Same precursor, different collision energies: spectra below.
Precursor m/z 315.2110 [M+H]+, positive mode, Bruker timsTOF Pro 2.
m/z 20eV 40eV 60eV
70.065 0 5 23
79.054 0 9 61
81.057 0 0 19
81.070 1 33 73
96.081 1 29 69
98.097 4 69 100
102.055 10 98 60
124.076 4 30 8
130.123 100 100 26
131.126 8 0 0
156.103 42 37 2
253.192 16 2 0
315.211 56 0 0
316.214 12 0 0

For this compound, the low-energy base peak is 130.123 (C7H16NO+) and the high-energy base peak is 98.097 (C6H12N+).
fragments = 253.192 C14H25N2O2+, 156.103 C8H14NO2+, 130.123 C7H16NO+, 124.076 C7H10NO+, 98.097 C6H12N+, 96.081 C6H10N+, 81.070 C6H9+, 81.057 C5H7N+
formula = C16H30N2O2S
smiles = CCSC1CCCC(NC(=O)N2CCCC(COC)C2)C1
